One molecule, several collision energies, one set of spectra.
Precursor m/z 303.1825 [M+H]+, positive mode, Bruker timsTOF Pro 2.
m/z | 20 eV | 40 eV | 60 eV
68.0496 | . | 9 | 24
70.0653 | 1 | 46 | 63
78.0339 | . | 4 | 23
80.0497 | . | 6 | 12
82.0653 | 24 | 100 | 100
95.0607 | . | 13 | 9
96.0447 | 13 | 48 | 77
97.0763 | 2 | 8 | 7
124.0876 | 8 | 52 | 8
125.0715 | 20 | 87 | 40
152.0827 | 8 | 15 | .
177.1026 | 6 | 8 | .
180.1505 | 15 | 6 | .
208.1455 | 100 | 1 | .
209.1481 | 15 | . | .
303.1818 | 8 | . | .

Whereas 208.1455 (C11H18N3O+) is the most intense fragment under gentle conditions, 82.0653 (C5H8N+) prevails under harsh ones.
FRAGMENTS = 208.1455 C11H18N3O+; 180.1505 C10H18N3+; 152.0827 C7H10N3O+; 125.0715 C6H9N2O+; 124.0876 C6H10N3+; 96.0447 C5H6NO+; 95.0607 C5H7N2+; 82.0653 C5H8N+
FORMULA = C16H22N4O2
SMILES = CC(C)Cc1noc(CN2CCC(Oc3ccncc3)C2)n1
NAME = 4-[(1-{[3-(2-methylpropyl)-1,2,4-oxadiazol-5-yl]methyl}pyrrolidin-3-yl)oxy]pyridine
